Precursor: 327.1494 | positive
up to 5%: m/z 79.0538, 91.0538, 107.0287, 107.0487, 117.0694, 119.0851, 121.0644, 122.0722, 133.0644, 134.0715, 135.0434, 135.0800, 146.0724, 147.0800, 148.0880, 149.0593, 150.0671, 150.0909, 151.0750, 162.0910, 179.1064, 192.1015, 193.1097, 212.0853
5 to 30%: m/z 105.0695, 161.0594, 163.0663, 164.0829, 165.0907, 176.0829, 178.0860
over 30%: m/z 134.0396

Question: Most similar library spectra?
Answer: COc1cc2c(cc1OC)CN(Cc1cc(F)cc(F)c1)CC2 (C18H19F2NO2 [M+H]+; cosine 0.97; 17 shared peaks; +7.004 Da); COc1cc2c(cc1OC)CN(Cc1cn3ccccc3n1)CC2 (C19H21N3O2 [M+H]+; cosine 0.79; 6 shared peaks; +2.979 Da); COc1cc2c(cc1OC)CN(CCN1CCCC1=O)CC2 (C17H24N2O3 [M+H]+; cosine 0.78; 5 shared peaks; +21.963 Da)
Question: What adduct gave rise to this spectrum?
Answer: [M+H]+
Question: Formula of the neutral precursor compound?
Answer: C19H19FN2O2
Question: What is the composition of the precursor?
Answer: C19H20FN2O2+
Question: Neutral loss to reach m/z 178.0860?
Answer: C9H8FN
Question: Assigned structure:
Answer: COc1cc2c(cc1OC)CN(Cc1ccc(C#N)cc1F)CC2
Question: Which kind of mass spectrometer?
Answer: Orbitrap ID-X
Question: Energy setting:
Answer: NCE 60%
